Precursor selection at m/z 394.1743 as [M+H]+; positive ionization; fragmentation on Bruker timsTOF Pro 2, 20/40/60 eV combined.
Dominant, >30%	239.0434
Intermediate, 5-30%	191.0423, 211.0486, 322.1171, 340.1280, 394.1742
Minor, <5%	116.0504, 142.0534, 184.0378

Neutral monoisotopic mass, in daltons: 393.1664. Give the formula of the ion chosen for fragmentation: C20H23F3N3O2+. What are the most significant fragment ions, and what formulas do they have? 340.1280 C16H17F3N3O2+, 322.1171 C16H15F3N3O+, 239.0434 C11H6F3N2O+, 211.0486 C10H6F3N2+. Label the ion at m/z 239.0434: C11H6F3N2O+. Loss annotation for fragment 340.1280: C4H6. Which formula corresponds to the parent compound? C20H22F3N3O2. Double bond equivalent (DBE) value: 10. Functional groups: amide; benzene ring; piperidine; pyrazole; trifluoromethyl. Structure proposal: O=C(c1ccc(-n2ccc(C(F)(F)F)n2)cc1)N1CCC(OC2CCC2)CC1.
